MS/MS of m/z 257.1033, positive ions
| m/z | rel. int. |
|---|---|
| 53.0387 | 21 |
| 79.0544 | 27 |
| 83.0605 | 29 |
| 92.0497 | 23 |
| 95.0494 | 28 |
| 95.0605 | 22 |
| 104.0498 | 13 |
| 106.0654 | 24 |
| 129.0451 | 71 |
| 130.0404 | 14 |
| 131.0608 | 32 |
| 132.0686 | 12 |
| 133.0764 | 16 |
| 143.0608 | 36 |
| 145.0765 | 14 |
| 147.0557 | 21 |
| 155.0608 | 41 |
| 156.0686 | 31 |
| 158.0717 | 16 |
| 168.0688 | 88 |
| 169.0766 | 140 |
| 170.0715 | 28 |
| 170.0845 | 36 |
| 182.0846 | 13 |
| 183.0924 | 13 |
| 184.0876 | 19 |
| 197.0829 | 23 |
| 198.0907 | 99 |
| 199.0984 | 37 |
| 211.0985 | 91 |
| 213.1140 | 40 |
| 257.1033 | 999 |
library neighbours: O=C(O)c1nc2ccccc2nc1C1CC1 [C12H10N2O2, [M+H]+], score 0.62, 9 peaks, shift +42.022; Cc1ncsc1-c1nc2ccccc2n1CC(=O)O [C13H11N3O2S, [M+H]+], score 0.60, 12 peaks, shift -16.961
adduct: [M+H]+
candidate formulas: C13H12N4O2 (0.0 ppm), C8H15F3N4S (-3.6 ppm), C10H13FN4O3 (-4.5 ppm); 9 CHNOPSFCl formulas within 5 ppm
formula: C13H12N4O2
neutral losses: CO2 (carbon dioxide) to 213.1140; CH2O2 (formic acid (or H2O + CO)) to 211.0985
smiles: Cn1ccc(-c2nc3ccccc3n2CC(=O)O)n1
instrument: Orbitrap ID-X
collision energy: stepped or merged NCE 20/45/60
